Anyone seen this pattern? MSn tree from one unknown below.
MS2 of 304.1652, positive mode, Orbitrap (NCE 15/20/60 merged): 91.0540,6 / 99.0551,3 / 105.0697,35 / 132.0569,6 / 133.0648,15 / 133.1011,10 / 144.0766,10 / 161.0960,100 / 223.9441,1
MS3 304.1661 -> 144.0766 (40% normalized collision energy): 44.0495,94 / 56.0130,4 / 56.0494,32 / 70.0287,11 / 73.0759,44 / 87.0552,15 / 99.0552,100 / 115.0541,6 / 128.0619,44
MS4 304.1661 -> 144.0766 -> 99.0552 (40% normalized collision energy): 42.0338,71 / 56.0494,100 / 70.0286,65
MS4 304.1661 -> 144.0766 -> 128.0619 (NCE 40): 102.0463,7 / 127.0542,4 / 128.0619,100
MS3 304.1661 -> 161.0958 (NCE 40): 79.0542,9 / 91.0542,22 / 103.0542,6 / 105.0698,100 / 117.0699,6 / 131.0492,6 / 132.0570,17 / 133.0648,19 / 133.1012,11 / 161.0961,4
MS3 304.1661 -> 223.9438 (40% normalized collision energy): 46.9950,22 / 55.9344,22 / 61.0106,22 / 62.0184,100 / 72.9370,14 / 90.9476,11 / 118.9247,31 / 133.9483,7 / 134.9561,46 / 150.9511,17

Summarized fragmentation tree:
C16H22N3O3+ -(C11H12O)-> C5H10N3O2+ -(CH3NO)-> C4H7N2O+
C16H22N3O3+ -(C5H9N3O2)-> C11H13O+
adduct: [M+H]+
formula: C16H21N3O3
smiles: CCc1cccc2c1OCCC2NC(=O)N1CCNC(=O)C1
